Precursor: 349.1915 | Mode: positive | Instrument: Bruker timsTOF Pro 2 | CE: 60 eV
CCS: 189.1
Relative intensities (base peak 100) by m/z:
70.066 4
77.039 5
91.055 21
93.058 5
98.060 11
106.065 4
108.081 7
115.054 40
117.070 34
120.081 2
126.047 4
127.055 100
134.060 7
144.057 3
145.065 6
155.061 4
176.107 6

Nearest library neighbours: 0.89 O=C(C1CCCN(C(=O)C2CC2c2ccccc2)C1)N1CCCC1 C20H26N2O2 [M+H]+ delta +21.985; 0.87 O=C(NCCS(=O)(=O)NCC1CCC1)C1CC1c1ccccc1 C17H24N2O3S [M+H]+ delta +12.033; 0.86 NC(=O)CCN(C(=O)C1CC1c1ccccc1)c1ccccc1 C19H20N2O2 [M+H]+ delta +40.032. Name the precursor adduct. [M+H]+. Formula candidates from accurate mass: C22H24N2O2 (+1.3 ppm), C16H29ClN2O4 (+7.6 ppm), C11H24N8O5 (-7.9 ppm); 41 CHNOPSFCl formulas within 10 ppm. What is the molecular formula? C22H24N2O2. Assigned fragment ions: 127.055 C10H7+; 117.070 C9H9+; 115.054 C9H7+; 98.060 C5H8NO+; 91.055 C7H7+. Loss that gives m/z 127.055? C12H18N2O2. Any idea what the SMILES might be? CN(C(=O)C1CCN(C(=O)C2CC2c2ccccc2)C1)c1ccccc1.
